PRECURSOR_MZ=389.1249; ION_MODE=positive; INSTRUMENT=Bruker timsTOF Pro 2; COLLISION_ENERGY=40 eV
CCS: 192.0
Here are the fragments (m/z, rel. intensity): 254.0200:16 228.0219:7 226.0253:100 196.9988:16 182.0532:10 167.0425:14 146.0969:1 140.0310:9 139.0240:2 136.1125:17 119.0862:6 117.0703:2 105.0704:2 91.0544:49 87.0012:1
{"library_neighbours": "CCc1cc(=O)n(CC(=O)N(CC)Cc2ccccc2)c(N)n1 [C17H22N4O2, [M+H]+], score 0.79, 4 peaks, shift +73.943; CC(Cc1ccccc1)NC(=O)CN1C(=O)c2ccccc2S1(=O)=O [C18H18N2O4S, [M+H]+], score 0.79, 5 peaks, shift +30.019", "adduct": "[M+H]+", "formula": "C19H18F2N4OS", "fragments": "254.0200 C10H6F2N3OS+, 226.0253 C9H6F2N3S+, 196.9988 C8H3F2N2S+, 182.0532 C8H6F2N3+, 136.1125 C9H14N+, 91.0544 C7H7+", "diagnostic_ions": "91.0544 = benzyl/tropylium", "rdbe": "12", "smiles": "O=C(CSc1n[nH]c(-c2cc(F)cc(F)c2)n1)NCCCc1ccccc1"}
